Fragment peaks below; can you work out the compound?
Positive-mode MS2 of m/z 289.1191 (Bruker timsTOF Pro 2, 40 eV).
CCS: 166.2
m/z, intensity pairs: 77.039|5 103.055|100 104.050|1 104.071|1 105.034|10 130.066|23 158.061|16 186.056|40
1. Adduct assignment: [M+H]+
2. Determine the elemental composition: C15H16N2O4
3. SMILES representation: COC(=O)C(C)NC(=O)Cc1coc(-c2ccccc2)n1
